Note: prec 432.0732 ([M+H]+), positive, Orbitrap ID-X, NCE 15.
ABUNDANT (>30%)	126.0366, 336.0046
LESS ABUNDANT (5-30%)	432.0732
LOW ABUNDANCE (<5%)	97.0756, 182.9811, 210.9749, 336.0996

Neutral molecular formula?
C20H22BrN3OS
Structure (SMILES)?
Cc1cc(C)n(C(CNC(=O)CCc2ccccc2Br)c2cccs2)n1
